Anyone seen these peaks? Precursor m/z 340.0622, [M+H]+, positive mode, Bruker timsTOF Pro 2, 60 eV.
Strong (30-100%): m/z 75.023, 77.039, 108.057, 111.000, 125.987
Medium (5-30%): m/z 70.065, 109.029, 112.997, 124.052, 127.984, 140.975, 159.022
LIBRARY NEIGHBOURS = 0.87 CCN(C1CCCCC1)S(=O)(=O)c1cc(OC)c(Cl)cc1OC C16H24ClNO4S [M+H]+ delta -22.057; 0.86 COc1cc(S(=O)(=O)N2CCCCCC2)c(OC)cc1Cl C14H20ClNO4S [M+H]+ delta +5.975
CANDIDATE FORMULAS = C12H18ClNO6S (+1.7 ppm), C11H15F2N3O3S2 (+7.8 ppm), C8H20Cl2FN5S2 (+8.3 ppm), C7H16ClF2N5O4S (-9.0 ppm); 104 CHNOPSFCl formulas within 10 ppm
FORMULA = C12H18ClNO6S
PRECURSOR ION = C12H19ClNO6S+
SMILES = COc1cc(S(=O)(=O)N(CCO)CCO)c(OC)cc1Cl
NAME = 4-chloro-N,N-bis(2-hydroxyethyl)-2,5-dimethoxybenzene-1-sulfonamide
